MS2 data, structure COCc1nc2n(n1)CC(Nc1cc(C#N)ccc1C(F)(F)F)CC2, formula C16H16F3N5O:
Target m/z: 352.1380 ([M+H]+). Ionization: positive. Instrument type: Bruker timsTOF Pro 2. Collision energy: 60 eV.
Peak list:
mz,intensity,formula
69.045,15,
95.060,42,
108.056,16,C5H6N3+
110.072,25,C5H8N3+
123.079,40,
125.020,13,C7H3F2+
134.072,13,
152.031,100,
155.061,19,C10H7N2+
159.036,42,
165.045,19,
179.042,76,
185.052,27,C11H6FN2+
192.056,13,
205.058,79,
206.066,28,
232.071,15,
233.082,21,C14H9N4+
236.057,17,
260.094,16,
